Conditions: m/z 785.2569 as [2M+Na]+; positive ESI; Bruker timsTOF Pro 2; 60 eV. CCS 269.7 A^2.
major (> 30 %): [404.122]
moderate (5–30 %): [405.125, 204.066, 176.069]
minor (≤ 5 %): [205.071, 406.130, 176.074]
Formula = C20H19N3O5
Fragments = 404.122 C20H19N3NaO5+, 204.066 C11H10NO3+
Groups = amide, benzene ring
Smiles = NC(=O)C1CN(C(=O)CCCn2c(=O)oc3ccccc32)c2ccccc2O1
Name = 4-[4-(2-oxo-2,3-dihydro-1,3-benzoxazol-3-yl)butanoyl]-3,4-dihydro-2H-1,4-benzoxazine-2-carboxamide
